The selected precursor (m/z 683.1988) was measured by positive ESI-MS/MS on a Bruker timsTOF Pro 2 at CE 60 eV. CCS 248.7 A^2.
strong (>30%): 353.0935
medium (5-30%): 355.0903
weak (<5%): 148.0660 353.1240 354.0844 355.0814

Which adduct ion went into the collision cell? [2M+Na]+
Which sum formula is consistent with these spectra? C17H18N2O3S
What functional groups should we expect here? amide; methoxy; benzene ring; thiophene
Please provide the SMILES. CNC(=O)c1ccc(OC)c(NC(=O)c2sccc2C2CC2)c1
